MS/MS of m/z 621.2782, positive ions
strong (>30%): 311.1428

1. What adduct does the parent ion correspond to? [2M+H]+
2. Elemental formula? C15H22N2O3S
3. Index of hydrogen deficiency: 6
4. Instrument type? Bruker timsTOF Pro 2
5. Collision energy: 20 eV
6. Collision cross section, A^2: 235.0
